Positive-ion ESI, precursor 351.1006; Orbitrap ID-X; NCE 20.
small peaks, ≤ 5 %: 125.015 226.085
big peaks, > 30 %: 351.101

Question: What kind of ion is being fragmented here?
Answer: [M+H]+
Question: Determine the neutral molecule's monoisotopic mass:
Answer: 350.0934
Question: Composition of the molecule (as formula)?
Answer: C19H15ClN4O
Question: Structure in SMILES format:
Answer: Nc1n[nH]c2cc(-c3ccc(=O)n(Cc4cccc(Cl)c4)c3)ccc12
